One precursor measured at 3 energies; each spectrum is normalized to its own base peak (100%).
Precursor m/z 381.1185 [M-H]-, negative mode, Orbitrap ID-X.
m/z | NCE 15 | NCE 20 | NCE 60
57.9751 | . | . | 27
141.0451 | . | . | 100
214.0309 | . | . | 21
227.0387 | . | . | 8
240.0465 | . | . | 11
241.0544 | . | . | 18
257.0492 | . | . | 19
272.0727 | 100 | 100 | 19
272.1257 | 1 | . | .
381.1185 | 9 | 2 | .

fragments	272.0727 C13H12N4OS-; 257.0492 C12H9N4OS-; 241.0544 C12H9N4S-
formula	C20H19FN4OS
smiles	n1nc(SCc2ccccc2F)n(CCOC)c1-c1c[nH]c2ccccc12
